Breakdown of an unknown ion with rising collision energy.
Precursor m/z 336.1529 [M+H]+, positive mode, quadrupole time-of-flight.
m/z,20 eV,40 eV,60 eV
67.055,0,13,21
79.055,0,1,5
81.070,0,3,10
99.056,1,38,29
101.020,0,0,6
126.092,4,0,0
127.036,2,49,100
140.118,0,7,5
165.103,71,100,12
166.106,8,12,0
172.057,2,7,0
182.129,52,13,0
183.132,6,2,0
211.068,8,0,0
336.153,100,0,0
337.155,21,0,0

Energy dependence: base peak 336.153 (C17H20F2N3O2+) at low CE -> 127.036 (C7H5F2+) at high CE.
Fragments	182.129 C9H16N3O+; 165.103 C9H13N2O+; 127.036 C7H5F2+; 99.056 C4H7N2O+; 81.070 C6H9+; 67.055 C5H7+
Formula	C17H19F2N3O2
Name	2-(2,6-difluorophenyl)-N-[(1S,3R)-3-[(5-methyl-1,3,4-oxadiazol-2-yl)methyl]cyclopentyl]acetamide
Smiles	Cc1nnc(CC2CCC(NC(=O)Cc3c(F)cccc3F)C2)o1
